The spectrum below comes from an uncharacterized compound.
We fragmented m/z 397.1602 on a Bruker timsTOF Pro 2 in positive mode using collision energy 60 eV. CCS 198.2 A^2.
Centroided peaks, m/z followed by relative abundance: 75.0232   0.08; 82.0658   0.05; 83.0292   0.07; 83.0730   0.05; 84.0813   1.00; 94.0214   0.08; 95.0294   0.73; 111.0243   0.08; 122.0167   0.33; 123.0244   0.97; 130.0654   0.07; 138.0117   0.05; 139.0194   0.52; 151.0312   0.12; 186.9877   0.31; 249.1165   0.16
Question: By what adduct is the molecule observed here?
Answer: [M+H]+
Question: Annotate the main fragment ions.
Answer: 186.9877 C7H4FO3S+; 123.0244 C7H4FO+; 122.0167 C7H3FO+; 95.0294 C6H4F+; 94.0214 C6H3F+; 84.0813 C5H10N+; 82.0658 C5H8N+; 75.0232 C6H3+
Question: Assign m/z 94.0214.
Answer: C6H3F+
Question: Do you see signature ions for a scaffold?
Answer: 84.0813 = tetrahydropyridinium (piperidine type)
Question: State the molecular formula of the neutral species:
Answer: C19H25FN2O4S
Question: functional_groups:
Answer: amide, sulfonamide, benzene ring, piperidine, pyrrolidine, aryl fluoride
Question: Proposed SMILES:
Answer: O=C(c1ccc(F)c(S(=O)(=O)N2CCCCC2)c1)N1CCC2(CCOC2)C1
